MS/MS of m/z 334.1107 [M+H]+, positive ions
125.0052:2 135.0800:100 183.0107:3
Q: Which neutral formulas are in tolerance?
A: C17H19NO4S (-0.2 ppm), C12H26Cl2NO3P (+2.1 ppm), C18H12FN5O (+2.5 ppm), C11H20N5O3PS (+2.9 ppm), C14H17F2NO6 (+3.1 ppm); 34 CHNOPSFCl formulas within 5 ppm
Q: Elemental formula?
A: C17H19NO4S
Q: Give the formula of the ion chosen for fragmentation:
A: C17H20NO4S+
Q: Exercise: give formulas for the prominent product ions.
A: 135.0800 C9H11O+
Q: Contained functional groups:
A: ester; amide; methoxy; benzene ring; thiophene
Q: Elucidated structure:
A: COc1ccc(C(C)NC(=O)COC(=O)c2sccc2C)cc1
Q: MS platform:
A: Orbitrap ID-X
Q: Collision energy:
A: 15% (normalized)
